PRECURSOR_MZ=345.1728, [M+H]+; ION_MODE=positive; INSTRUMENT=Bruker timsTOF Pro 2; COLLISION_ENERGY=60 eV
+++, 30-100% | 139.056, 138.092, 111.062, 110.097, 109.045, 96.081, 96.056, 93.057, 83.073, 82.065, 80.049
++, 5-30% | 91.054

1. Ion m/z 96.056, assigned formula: C4H6N3+
2. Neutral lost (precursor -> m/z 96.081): C12H12FN3O2
3. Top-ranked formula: C18H21FN4O2
4. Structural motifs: amide, tertiary amine, benzene ring, piperidine, pyrimidine, aryl fluoride
5. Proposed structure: n1cccnc1NC(=O)C1CCN(CCOc2cccc(F)c2)CC1
